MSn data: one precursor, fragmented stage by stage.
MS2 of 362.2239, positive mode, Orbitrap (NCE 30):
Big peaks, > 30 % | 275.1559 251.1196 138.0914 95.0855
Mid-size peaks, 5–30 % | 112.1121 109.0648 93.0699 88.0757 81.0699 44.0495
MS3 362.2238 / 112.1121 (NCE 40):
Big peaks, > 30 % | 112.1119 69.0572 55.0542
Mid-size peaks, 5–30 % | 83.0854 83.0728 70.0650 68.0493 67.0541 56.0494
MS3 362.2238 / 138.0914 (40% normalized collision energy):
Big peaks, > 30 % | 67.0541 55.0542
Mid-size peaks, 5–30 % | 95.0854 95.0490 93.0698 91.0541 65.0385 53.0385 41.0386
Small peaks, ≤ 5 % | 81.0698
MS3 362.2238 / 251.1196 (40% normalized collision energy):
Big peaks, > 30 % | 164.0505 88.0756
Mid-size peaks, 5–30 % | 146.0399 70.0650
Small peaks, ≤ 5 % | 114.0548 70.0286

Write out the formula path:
C20H29FN3O2+, minus C13H15FN2O2 gives C7H14N+
C20H29FN3O2+, minus C12H17FN2O gives C8H12NO+
C20H29FN3O2+, minus C7H13N gives C13H16FN2O2+
{"adduct": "[M+H]+", "formula": "C20H28FN3O2", "smiles": "C1COCCN1C(CNC(=O)N1CCC(C2CC2)C1)c1ccccc1F"}
